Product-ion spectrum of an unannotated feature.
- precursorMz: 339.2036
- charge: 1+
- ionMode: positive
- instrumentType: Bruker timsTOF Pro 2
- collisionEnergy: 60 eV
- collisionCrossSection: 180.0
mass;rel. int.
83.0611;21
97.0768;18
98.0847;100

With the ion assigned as [M+H]+, the free molecule has mass 339.2036 - 1.0073 = 338.1963.
Against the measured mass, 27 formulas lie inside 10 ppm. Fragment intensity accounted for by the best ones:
C17H22N8 -1.2 ppm, 100%
C19H25F3N2 -2.0 ppm, 100%
C16H26N4O4 +2.7 ppm, 100%
C16H27ClN6 -6.7 ppm, 100%
Product-ion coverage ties C16H26N4O4 with C17H22N8; formula assigned as C16H26N4O4 (+2.7 ppm, RDBE 6).
Candidate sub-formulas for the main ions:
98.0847 C5H10N2+, loss of C11H17N2O4
97.0768 C5H9N2+, loss of C11H18N2O4
83.0611 C4H7N2+, loss of C12H20N2O4
The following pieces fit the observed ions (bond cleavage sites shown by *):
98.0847 *CN1CCN(*)CC1
97.0768 *CN1CCN(*)CC1
83.0611 *N1CCN(*)CC1
Our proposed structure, CC(C)Cc1noc(CN2CCN(C3(C(=O)O)CCOC3)CC2)n1, matches the formula C16H26N4O4.
